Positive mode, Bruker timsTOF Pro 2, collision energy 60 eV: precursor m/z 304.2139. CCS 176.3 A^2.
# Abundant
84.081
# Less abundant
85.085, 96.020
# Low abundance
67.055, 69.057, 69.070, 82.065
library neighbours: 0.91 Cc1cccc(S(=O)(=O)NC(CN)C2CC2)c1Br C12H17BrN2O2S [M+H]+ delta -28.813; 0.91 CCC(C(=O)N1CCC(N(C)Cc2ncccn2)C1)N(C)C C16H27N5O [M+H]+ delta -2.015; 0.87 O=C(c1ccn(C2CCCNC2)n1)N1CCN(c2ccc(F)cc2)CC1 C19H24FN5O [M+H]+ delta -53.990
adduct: [M+H]+
neutral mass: 303.2059
candidate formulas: C13H26FN5O2 (-1.4 ppm), C16H25N5O (+2.4 ppm), C14H30N3O2P (-3.1 ppm), C15H30ClN3O (-3.7 ppm), C11H25F4N5 (+6.6 ppm); 8 CHNOPSFCl formulas within 10 ppm
formula: C16H25N5O
fragments: 96.020 C3H2N3O+; 84.081 C5H10N+; 69.070 C5H9+
smiles: CC(C1CC1)N(C(=O)c1ncn(C2CCCNC2)n1)C1CC1
